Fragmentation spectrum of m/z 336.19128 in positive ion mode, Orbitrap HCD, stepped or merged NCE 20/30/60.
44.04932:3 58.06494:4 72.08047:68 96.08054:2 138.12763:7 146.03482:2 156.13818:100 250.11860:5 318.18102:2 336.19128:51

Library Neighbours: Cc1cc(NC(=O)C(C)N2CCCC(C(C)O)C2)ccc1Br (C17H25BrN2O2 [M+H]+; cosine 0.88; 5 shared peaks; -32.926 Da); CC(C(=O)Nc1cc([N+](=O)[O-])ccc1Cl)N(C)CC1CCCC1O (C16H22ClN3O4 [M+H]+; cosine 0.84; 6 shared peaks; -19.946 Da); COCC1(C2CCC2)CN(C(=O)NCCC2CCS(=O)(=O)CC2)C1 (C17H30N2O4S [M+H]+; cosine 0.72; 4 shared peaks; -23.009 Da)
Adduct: [M+H]+
Neutral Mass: 335.1845
Formula: C17H25N3O4
Smiles: Cc1c(NC(=O)C(C)N2CCCC(C(C)O)C2)cccc1[N+](=O)[O-]
